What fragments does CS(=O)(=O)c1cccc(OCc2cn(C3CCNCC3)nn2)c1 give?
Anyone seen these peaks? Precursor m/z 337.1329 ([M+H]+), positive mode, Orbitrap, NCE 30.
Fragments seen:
	55.0543, 6 C4H7+
	56.0496, 18 C3H6N+
	82.0652, 7 C5H8N+
	84.0808, 100 C5H10N+
	131.0493, 6
	132.0571, 20
	137.1075, 5
	211.0426, 9
	226.0535, 8
